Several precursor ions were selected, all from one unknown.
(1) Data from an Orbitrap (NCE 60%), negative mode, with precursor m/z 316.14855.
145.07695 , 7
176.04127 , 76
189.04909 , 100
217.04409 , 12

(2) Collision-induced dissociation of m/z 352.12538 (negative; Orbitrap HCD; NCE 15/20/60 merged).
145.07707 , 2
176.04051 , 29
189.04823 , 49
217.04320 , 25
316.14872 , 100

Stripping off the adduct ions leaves 317.1558 from 316.14855 as [M-H]-, 317.1560 from 352.12538 as [M+Cl]-.
What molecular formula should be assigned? C17H23N3OS. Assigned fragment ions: from the [M+Cl]- precursor, 316.14872 C17H22N3OS-. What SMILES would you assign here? Cc1cc2nc(SCC(=O)N3CCCCCC3)[nH]c2cc1C.
